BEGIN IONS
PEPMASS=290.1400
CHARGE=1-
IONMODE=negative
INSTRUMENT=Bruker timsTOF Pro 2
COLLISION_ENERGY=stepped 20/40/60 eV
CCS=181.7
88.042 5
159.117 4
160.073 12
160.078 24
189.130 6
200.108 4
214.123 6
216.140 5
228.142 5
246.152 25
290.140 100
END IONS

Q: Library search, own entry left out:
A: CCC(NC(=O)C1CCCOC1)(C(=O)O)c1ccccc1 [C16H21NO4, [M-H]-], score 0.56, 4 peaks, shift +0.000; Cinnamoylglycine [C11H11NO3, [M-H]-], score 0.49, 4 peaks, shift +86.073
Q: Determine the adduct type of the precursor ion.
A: [M-H]-
Q: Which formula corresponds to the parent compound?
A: C16H21NO4
Q: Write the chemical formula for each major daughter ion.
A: 246.152 C15H20NO2-; 214.123 C14H16NO-; 189.130 C13H17O-; 160.078 C10H10NO-; 88.042 C3H6NO2-
Q: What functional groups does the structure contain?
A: carboxylic acid, amide, benzene ring
Q: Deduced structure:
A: C(=O)(O)CN(C)C(=O)C1(c2ccc(C)cc2)CCOCC1
